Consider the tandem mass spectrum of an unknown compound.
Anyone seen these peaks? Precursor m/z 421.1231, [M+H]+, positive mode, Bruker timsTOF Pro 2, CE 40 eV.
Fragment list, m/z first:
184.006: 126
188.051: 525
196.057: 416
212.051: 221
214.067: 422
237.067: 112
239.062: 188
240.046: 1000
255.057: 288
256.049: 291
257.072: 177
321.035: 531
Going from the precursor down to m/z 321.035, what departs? C6H12O
Assigned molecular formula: C20H21FN2O5S
What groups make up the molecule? ester; amide; methoxy; sulfonamide; benzene ring; aryl fluoride
What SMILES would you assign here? COC(=O)c1ccc(F)c(NC(=O)c2cccc(S(=O)(=O)NC3CCCC3)c2)c1
